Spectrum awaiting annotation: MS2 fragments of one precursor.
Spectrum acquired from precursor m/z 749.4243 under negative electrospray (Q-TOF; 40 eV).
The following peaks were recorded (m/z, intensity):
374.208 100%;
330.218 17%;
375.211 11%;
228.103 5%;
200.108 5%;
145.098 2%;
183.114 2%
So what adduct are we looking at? [2M-H]-
Molecule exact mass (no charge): 375.2158
Identify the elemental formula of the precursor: C40H57N6O8-
Determine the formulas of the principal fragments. 374.208 C20H28N3O4-, 330.218 C19H28N3O2-, 228.103 C14H14NO2-, 200.108 C13H14NO-
Composition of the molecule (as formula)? C20H29N3O4
Moieties: carboxylic acid; amide; lactam; tertiary amine; benzene ring
Predicted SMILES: N(C)(C)CCN(CC(=O)O)C(=O)C1CC(=O)N(c2c(C)cc(C)cc2C)C1
